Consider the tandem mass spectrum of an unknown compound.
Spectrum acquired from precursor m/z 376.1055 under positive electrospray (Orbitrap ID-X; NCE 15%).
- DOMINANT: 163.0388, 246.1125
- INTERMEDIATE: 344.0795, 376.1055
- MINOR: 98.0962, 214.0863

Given [M+H]+, one obtains M = 376.1055 - 1.0073 = 375.0982 Da.
61 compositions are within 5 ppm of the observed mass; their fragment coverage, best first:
C17H18N3O5P -0.5 ppm, 100%
C16H14FN5O5 +0.9 ppm, 100%
C18H18ClN3O4 -1.0 ppm, 100%
C14H16F3N5O2S +1.4 ppm, 100%
C13H15F2N5O6 -2.2 ppm, 100%
While C18H18ClN3O4 and C17H18N3O5P explain an equal share of the peaks, the assignment goes to C18H18ClN3O4 (-1.0 ppm, RDBE 11).
Assigned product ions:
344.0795 C17H15ClN3O3+, loss of methanol (CH4O)
246.1125 C14H16NO3+, loss of C4H3ClN2O
214.0863 C13H12NO2+, loss of C5H7ClN2O2
163.0388 C9H7O3+, loss of C9H12ClN3O
Bond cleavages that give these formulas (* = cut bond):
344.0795 *C(=O)c1ccccc1C(=O)N1CCCC(Oc2ncc(Cl)cn2)C1
246.1125 *C1CCCN(C(=O)c2ccccc2C(=O)OC)C1
214.0863 *C(=O)c1ccccc1C(=O)N1CCCC(*)C1
163.0388 *C(=O)c1ccccc1C(=O)OC
Candidate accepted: COC(=O)c1ccccc1C(=O)N1CCCC(Oc2ncc(Cl)cn2)C1, C18H18ClN3O4.
Any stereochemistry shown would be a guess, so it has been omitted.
